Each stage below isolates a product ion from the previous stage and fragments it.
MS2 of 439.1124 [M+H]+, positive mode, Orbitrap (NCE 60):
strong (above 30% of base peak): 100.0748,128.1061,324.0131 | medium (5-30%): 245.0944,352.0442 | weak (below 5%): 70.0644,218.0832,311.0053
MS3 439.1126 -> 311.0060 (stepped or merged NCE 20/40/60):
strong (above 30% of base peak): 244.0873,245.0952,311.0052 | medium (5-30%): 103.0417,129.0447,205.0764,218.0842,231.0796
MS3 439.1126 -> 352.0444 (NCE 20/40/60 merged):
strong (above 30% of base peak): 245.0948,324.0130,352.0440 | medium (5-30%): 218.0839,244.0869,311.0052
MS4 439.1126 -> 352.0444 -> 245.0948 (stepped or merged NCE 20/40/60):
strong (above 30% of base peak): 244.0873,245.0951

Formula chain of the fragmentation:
C22H24BrN4O+ -(C4H9NO)-> C18H15BrN3+ -(C2H4Br)-> C16H11N3+
Question: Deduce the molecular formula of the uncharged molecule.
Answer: C22H23BrN4O
Question: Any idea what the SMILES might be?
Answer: Brc1ccc(-c2cn3c4ccccc4nc3n2CCCN2CCOCC2)cc1
